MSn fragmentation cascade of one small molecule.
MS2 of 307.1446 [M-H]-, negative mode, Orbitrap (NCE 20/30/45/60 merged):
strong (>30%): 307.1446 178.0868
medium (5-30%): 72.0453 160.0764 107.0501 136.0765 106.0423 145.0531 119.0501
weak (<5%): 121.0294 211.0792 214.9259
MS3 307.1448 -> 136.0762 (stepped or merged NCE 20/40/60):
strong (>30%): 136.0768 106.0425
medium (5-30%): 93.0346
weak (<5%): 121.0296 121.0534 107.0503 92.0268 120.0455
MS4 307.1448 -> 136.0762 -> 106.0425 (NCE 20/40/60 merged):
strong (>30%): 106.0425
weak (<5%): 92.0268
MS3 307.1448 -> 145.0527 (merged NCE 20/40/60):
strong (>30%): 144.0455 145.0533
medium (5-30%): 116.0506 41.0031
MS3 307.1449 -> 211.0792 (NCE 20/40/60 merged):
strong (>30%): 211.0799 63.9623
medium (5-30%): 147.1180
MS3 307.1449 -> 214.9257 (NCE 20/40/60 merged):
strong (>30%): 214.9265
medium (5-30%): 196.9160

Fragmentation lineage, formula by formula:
C19H19N2O2- -(C11H9NO)-> C8H10NO- -(CH4N)-> C7H6O-
C19H19N2O2- -(C10H12NO)-> C9H7NO-
{"formula": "C19H20N2O2", "smiles": "C(Cc1c[nH]c2ccccc12)C(=O)N(C)Cc1cccc(O)c1"}
